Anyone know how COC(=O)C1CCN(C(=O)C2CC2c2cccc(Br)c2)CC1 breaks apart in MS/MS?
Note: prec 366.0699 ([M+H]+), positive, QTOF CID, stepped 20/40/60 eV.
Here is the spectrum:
small peaks [up to 5%]: 142.087 170.082 222.976
mid-size peaks [5 to 30%]: 84.081 112.076 115.055 366.071
big peaks [over 30%]: 116.063 144.058 144.103
